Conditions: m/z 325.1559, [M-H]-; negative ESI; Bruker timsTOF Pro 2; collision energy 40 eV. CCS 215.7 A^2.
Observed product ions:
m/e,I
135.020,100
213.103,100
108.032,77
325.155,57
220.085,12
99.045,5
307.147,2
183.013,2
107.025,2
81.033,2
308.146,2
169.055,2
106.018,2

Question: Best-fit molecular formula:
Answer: C19H22N2O3
Question: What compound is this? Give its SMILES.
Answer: c1(Oc2ccc(C)c(C)c2)ccc(NC(=O)C2CCCOC2)cn1
